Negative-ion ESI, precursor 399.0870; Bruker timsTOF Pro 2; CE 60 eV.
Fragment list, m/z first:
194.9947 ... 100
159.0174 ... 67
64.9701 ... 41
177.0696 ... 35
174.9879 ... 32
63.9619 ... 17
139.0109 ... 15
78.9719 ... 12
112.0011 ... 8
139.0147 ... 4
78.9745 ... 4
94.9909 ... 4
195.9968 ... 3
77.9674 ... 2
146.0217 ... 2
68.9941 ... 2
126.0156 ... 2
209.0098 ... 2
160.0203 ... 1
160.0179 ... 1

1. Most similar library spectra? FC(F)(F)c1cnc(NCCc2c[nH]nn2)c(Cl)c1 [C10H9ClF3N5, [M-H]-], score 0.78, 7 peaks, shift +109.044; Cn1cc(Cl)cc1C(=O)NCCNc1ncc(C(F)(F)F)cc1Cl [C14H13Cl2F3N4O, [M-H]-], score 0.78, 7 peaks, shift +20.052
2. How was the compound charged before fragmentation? [M-H]-
3. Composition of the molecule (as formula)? C14H20ClF3N4O2S
4. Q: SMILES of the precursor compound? O=S(=O)(NCCNc1ncc(C(F)(F)F)cc1Cl)N1CCCCCC1
